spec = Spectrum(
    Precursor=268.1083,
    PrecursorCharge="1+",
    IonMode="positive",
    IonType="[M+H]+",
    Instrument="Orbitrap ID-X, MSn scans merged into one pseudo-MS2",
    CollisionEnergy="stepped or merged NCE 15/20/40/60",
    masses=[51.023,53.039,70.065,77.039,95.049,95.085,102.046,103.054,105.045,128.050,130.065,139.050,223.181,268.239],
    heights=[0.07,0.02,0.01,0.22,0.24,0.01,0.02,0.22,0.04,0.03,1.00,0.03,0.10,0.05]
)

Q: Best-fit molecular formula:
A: C15H13N3O2
Q: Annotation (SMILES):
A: O=C(NCc1cc2ccccc2[nH]1)c1cc[nH]c(=O)c1
